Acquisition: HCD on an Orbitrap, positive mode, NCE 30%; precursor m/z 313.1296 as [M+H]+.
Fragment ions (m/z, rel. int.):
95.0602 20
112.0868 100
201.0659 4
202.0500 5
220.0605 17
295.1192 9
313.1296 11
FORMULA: C16H16N4O3
GROUPS: amide, methoxy, benzene ring, pyridine, imidazole
SMILES: COc1ccc2c(=O)c(C(=O)NCCc3cnc[nH]3)c[nH]c2c1
